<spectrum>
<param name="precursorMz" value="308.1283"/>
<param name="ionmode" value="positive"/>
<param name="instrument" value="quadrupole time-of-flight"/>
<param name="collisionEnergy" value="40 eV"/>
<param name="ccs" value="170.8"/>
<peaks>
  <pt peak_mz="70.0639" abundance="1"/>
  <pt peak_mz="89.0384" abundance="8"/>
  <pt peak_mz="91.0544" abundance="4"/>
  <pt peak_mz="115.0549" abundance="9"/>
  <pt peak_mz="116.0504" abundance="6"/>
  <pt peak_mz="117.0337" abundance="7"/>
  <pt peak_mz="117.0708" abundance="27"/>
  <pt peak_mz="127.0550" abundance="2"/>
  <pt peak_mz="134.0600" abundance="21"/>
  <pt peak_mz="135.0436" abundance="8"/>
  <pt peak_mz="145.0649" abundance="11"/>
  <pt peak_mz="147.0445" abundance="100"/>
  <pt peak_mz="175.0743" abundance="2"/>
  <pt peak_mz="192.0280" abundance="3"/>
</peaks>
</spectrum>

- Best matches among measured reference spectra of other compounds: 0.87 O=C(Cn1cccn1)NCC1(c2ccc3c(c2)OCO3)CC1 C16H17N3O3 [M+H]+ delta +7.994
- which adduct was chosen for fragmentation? [M+H-CH3OH]+
- Which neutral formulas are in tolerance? C20H21NO4 (+0.5 ppm), C12H25N3O6S (+2.5 ppm), C11H20F3N7S (+5.7 ppm), C13H26NO7P (+7.5 ppm), C17H25NO4S (-9.4 ppm); 47 CHNOPSFCl formulas within 10 ppm
- So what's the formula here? C20H21NO4
- Identify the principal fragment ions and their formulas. 147.0445 C9H7O2+, 145.0649 C10H9O+, 134.0600 C8H8NO+, 117.0708 C9H9+, 115.0549 C9H7+
- Top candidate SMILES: COCc1ccccc1C(=O)NCC1(c2ccc3c(c2)OCO3)CC1
